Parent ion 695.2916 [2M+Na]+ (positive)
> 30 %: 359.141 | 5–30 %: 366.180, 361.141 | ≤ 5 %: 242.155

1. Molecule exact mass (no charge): 336.1508
2. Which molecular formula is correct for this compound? C17H24N2O3S
3. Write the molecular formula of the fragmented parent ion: C34H48N4NaO6S2+
4. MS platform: Bruker timsTOF Pro 2
5. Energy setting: 40 eV
6. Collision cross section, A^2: 261.4
